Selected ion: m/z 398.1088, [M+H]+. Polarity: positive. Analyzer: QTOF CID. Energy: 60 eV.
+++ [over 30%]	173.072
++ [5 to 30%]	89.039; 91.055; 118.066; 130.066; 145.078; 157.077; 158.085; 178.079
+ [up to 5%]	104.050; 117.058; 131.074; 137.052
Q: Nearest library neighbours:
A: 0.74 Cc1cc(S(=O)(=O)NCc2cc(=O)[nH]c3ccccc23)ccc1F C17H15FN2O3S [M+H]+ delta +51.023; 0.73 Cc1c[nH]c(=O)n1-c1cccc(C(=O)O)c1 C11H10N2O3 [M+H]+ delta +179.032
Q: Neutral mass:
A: 397.1009
Q: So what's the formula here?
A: C19H16FN5O2S
Q: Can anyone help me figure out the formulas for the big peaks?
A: 178.079 C9H9FN3+; 89.039 C7H5+
Q: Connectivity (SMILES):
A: Cn1c(-c2ccccc2F)nnc1S(=O)(=O)Cc1ccc(-n2ccnc2)cc1
